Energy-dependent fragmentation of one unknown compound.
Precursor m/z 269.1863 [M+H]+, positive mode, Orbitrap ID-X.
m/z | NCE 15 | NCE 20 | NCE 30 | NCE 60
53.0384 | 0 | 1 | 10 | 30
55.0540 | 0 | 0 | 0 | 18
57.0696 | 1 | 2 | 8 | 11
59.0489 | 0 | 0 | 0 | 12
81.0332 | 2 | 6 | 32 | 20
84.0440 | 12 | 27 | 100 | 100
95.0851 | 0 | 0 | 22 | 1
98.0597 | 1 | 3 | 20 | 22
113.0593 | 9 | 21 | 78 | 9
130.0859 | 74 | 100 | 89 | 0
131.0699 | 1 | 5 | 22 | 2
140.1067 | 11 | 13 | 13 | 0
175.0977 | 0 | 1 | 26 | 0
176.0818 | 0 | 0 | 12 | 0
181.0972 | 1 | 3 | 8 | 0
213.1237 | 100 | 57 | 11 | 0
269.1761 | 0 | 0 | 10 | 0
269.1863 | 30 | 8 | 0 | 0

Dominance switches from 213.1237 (C10H17N2O3+) to 84.0440 (C4H6NO+) across the collision energy range.
1. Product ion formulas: 213.1237 C10H17N2O3+; 140.1067 C8H14NO+; 130.0859 C6H12NO2+; 113.0593 C6H9O2+; 98.0597 C5H8NO+; 95.0851 C7H11+; 84.0440 C4H6NO+; 81.0332 C5H5O+
2. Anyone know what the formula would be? C14H24N2O3
3. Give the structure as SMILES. C1(COC)(C(=O)NC2CC(=O)N(C(C)(C)C)C2)CC1
